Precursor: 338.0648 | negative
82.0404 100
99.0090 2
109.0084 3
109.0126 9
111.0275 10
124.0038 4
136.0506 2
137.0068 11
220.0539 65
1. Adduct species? [M-H]-
2. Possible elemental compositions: C14H17N3O3S2 (+2.8 ppm), C13H16F3NO4S (-9.3 ppm), C14H14FN3O4S (+9.4 ppm); 94 CHNOPSFCl formulas within 10 ppm
3. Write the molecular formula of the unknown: C14H17N3O3S2
4. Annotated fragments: 220.0539 C10H10N3OS-, 137.0068 C7H5OS-, 111.0275 C6H7S-, 109.0126 C6H5S-, 82.0404 C3H4N3-
5. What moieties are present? amide, sulfone, thiophene, pyrazole
6. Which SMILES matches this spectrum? O=C(CCc1cccs1)Nc1ccnn1C1CCS(=O)(=O)C1
7. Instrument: Bruker timsTOF Pro 2
8. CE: 40 eV
9. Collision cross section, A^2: 185.9
